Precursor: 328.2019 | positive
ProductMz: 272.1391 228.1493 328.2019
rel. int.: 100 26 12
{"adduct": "[M+H]+", "candidate_formulas": "C19H25N3O2 (-0.2 ppm), C11H27ClFN7O (-1.0 ppm), C11H29N5O4S (+1.8 ppm), C12H25N9S (-2.3 ppm), C13H31Cl2N5 (-3.1 ppm); 13 CHNOPSFCl formulas within 5 ppm", "formula": "C19H25N3O2", "groups": "carbamate; benzene ring; piperidine; imidazole", "smiles": "CC(C)(C)OC(=O)N1CCCC(c2ncc(-c3ccccc3)[nH]2)C1", "instrument": "Orbitrap ID-X", "collision_energy": "15% (normalized)"}
